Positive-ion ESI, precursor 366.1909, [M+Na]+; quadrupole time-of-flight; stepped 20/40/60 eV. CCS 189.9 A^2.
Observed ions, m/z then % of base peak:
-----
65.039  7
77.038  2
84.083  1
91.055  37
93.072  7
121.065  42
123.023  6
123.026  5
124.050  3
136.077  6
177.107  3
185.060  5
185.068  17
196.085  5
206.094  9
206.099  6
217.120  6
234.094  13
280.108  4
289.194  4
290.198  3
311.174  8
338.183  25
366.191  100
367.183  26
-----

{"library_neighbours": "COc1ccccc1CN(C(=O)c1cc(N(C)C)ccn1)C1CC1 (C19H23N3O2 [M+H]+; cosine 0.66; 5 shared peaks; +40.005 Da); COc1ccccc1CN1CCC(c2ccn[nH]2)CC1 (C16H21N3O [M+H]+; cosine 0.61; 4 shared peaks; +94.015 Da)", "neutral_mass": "343.2008", "candidate_formulas": "C12H31Cl2N7 (-0.3 ppm), C16H30N3O3P (-2.3 ppm), C18H25N5O2 (+2.5 ppm), C17H30ClN3O2 (-2.8 ppm), C12H30ClN5O4 (+8.9 ppm); 28 CHNOPSFCl formulas within 10 ppm", "formula": "C18H25N5O2", "precursor_ion": "C18H25N5NaO2+", "fragments": "121.065 C8H9O+, 93.072 C7H9+, 91.055 C7H7+, 65.039 C5H5+", "groups": "methoxy, benzene ring", "smiles": "COc1ccccc1Cn1nnnc1N1CCOCC(C2CCC2)C1"}
